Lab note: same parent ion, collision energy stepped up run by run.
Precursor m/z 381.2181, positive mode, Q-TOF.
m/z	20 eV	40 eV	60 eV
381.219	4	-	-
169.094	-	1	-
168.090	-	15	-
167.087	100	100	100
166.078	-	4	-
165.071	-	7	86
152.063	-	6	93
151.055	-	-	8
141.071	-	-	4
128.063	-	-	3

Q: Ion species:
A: [M+H]+
Q: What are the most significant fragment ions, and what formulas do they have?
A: 167.087 C13H11+; 165.071 C13H9+
Q: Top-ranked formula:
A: C23H28N2O3
Q: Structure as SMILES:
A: COC(=O)C1CCN(C(=O)CN(C)C(c2ccccc2)c2ccccc2)CC1
